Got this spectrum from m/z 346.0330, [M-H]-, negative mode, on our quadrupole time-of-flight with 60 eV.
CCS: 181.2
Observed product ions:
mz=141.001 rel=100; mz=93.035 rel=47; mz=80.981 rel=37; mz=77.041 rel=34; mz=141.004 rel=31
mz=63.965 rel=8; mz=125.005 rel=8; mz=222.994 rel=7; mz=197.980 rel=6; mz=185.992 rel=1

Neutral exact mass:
347.0398
State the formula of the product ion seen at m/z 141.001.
C6H5O2S-
Formula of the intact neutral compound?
C15H13N3O3S2
Putative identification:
5-(benzenesulfonyl)-N-[(1H-imidazol-2-yl)methyl]thiophene-2-carboxamide
SMILES:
O=C(NCc1ncc[nH]1)c1ccc(S(=O)(=O)c2ccccc2)s1
